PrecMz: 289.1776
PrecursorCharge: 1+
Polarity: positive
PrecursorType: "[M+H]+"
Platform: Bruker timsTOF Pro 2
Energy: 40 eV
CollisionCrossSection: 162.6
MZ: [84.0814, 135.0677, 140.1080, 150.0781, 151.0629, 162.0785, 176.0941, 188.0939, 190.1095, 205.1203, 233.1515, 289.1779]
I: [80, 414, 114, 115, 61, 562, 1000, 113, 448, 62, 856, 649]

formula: C14H20N6O
smiles: CCC(=O)N1CCCN(c2ccc3nnc(C)n3n2)CC1
